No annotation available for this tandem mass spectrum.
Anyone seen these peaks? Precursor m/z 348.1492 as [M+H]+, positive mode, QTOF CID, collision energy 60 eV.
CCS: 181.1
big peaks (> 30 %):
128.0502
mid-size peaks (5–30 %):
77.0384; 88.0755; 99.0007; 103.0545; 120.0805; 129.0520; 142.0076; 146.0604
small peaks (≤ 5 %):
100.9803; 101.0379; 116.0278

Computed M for [M+H]+: 348.1492 - 1.0073 = 347.1419
Even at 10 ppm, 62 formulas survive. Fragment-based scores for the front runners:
C16H21N5O2S +0.9 ppm, 100%
C13H22FN5O3S -2.3 ppm, 100%
C14H23FN3O4P +2.6 ppm, 93%
Fragment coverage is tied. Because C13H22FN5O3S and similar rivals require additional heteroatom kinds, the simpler C16H21N5O2S is chosen (+0.9 ppm; RDBE 9).
Diagnostic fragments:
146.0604 C9H8NO+, loss of C7H14N4OS
142.0076 C4H4N3OS+, loss of C12H18N2O
128.0502 C9H6N+, loss of C7H16N4O2S
120.0805 C8H10N+, loss of C8H12N4O2S
103.0545 C8H7+, loss of C8H15N5O2S
99.0007 C3H3N2S+, loss of C13H19N3O2
88.0755 C4H10NO+, loss of C12H12N4OS
Interpreted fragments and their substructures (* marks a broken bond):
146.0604 *C(=O)NCC(*)c1ccccc1
142.0076 *C(=O)Nc1nnc(C)s1
120.0805 *NCC(*)c1ccccc1
103.0545 *CC(*)c1ccccc1
In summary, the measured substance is Cc1nnc(NC(=O)NCC(c2ccccc2)N2CCOCC2)s1, of composition C16H21N5O2S.
